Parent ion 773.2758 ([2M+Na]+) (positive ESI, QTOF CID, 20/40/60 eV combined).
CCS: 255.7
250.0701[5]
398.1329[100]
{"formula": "C18H21N3O6", "fragments": "398.1329 C18H21N3NaO6+"}
